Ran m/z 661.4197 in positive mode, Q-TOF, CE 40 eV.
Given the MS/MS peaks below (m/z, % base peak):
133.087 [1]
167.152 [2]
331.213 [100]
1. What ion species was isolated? [2M+H]+
2. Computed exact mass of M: 330.2056
3. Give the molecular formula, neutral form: C18H26N4O2
4. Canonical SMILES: C1CN(C)CCC1C1CCN(C(=O)c2ccc(C(=O)NC)nc2)C1
